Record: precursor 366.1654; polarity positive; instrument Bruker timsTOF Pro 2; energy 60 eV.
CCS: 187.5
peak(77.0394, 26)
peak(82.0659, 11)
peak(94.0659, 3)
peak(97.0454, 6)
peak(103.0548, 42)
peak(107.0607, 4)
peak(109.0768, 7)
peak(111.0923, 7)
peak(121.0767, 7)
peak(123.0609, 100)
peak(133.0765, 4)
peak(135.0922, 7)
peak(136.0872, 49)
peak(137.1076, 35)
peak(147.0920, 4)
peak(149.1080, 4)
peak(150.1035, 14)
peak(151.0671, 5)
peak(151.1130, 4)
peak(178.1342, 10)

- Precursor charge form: [M+H]+
- State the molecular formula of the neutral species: C18H24FN3O2S
- Can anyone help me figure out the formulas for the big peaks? 178.1342 C10H16N3+, 137.1076 C8H13N2+, 136.0872 C7H10N3+, 135.0922 C8H11N2+, 133.0765 C8H9N2+, 123.0609 C8H8F+, 111.0923 C6H11N2+, 107.0607 C6H7N2+
- Structure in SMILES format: Cc1cc(S(=O)(=O)N2CCCC2c2c(C)nn(C)c2C)cc(C)c1F
